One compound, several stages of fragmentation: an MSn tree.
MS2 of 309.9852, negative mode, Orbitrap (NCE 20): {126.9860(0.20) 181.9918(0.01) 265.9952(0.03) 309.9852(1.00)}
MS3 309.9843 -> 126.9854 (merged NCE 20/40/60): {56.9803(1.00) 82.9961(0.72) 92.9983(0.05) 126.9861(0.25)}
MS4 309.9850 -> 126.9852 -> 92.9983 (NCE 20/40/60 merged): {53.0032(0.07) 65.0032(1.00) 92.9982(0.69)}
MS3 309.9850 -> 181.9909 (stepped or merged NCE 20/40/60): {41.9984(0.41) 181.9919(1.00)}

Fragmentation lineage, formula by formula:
C12H8NO5S2- -(C7H5NO3S)-> C5H3O2S- -(H2S)-> C5HO2-
C12H8NO5S2- -(C5H4O2S)-> C7H4NO3S-
- How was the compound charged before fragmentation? [M-H]-
- Composition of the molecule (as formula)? C12H9NO5S2
- Give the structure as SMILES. c1(C(=O)NS(=O)(=O)c2ccccc2)ccc(C(=O)O)s1
